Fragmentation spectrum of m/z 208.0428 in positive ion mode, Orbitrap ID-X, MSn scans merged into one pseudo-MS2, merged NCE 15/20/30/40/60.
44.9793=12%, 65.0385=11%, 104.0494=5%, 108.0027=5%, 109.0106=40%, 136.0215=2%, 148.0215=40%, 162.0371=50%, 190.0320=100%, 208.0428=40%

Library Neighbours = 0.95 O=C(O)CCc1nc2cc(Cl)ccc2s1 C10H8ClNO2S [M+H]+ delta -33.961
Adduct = [M+H]+
Neutral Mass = 207.0354
Formula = C10H9NO2S
Fragments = 190.0320 C10H8NOS+, 162.0371 C9H8NS+, 148.0215 C8H6NS+
Smiles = O=C(O)CCc1nc2ccccc2s1
